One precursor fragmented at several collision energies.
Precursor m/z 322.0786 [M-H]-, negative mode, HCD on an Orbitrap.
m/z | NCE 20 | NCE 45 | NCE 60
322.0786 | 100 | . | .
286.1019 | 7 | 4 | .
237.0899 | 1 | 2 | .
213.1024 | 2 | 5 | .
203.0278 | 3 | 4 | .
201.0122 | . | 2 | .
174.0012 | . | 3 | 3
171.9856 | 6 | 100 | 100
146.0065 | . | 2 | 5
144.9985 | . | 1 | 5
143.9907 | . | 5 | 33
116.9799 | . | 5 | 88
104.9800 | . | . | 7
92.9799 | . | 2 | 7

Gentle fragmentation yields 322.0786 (C15H17ClN3OS-) as the main ion, while stronger fragmentation makes 171.9856 (C9H2NOS-) the main ion.
FRAGMENTS: 171.9856 C9H2NOS-; 143.9907 C8H2NS-
FORMULA: C15H18ClN3OS
SMILES: CNC1CCCN(C(=O)c2c[nH]cc2-c2ccc(Cl)s2)C1
